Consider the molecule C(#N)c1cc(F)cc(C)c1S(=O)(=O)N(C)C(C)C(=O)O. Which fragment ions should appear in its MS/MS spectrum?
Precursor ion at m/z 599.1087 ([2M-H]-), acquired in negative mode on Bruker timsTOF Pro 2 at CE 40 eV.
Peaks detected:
134.0416;62 / 150.0351;29 / 198.0029;100 / 227.0285;80
